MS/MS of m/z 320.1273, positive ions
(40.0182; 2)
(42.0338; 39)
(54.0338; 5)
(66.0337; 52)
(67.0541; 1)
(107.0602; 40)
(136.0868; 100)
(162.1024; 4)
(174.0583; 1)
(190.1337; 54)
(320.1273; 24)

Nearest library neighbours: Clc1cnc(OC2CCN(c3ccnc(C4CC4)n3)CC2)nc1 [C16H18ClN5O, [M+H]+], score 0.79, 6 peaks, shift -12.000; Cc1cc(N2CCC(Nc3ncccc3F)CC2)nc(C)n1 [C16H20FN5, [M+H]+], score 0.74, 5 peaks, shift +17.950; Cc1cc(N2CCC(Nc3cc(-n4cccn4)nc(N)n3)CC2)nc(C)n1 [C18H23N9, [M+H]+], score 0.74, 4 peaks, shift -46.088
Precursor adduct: [M+H]+
Which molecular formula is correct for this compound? C15H18ClN5O
Which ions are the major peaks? 190.1337 C11H16N3+, 136.0868 C7H10N3+, 107.0602 C6H7N2+, 54.0338 C3H4N+, 42.0338 C2H4N+
Rings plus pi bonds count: 9
Structure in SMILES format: Cc1cc(N2CCC(Oc3ncc(Cl)cn3)CC2)nc(C)n1
Instrument: Orbitrap ID-X, MSn scans merged into one pseudo-MS2
Which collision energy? NCE 20/30/40/60 merged
